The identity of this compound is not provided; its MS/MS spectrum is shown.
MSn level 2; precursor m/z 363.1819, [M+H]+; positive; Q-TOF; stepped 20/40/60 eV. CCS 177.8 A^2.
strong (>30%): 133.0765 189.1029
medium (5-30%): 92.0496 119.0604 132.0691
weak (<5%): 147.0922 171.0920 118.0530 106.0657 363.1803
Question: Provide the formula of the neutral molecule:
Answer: C21H22N4O2
Question: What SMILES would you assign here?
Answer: CC1CN(Cc2nc(CCc3ccccc3)no2)c2ccccc2NC1=O
